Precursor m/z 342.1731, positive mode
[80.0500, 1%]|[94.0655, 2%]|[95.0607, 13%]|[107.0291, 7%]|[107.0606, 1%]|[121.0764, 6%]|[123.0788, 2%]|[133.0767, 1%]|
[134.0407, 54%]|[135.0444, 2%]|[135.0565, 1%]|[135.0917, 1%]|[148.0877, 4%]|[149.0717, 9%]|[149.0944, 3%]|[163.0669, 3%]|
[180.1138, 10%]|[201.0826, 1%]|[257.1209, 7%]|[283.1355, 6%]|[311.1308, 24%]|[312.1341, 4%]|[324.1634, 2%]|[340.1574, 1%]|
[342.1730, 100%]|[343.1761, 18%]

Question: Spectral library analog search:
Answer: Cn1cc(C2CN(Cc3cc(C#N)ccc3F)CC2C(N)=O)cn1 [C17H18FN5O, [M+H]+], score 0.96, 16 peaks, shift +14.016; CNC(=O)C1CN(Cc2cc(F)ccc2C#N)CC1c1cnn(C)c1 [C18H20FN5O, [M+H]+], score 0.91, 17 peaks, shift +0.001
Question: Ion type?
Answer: [M+H]+
Question: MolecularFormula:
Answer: C18H20FN5O
Question: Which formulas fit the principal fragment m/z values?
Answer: 311.1308 C17H16FN4O+; 180.1138 C9H14N3O+; 149.0717 C8H9N2O+; 134.0407 C8H5FN+; 95.0607 C5H7N2+
Question: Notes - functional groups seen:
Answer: amide; tertiary amine; nitrile; benzene ring; pyrrolidine; pyrazole; aryl fluoride
Question: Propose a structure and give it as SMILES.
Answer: CNC(=O)C1CN(Cc2cc(C#N)ccc2F)CC1c1cnn(C)c1
Question: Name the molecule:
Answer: (3R,4S)-1-[(5-cyano-2-fluorophenyl)methyl]-N-methyl-4-(1-methyl-1H-pyrazol-4-yl)pyrrolidine-3-carboxamide
Question: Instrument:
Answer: Bruker timsTOF Pro 2
Question: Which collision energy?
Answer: 20/40/60 eV combined
Question: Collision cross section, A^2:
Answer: 186.7
